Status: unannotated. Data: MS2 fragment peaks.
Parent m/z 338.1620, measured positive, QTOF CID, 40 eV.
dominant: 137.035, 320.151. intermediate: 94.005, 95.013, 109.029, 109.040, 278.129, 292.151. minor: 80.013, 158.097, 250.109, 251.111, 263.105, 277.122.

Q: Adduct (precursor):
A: [M+H]+
Q: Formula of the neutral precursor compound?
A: C18H19N5O2
Q: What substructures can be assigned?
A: amide; benzene ring; pyrazole
Q: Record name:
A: 1-methyl-6-oxo-N-[3-(2,4,5-trimethylphenyl)-1H-pyrazol-5-yl]-1,6-dihydropyridazine-3-carboxamide
Q: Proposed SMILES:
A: c1(-c2cc(NC(=O)c3ccc(=O)n(C)n3)[nH]n2)cc(C)c(C)cc1C
